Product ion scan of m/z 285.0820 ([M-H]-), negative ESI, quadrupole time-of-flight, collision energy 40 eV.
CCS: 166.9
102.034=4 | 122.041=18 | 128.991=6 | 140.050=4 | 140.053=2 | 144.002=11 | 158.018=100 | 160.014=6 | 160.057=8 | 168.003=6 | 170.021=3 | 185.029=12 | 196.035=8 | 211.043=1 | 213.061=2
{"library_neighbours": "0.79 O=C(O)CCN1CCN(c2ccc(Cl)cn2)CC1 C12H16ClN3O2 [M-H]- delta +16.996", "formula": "C13H16ClFN2O2", "groups": "amide, alcohol, aniline nitrogen, benzene ring, pyrrolidine, aryl fluoride, aryl chloride", "smiles": "CC(O)C(=O)NC1CCN(c2ccc(Cl)c(F)c2)C1"}
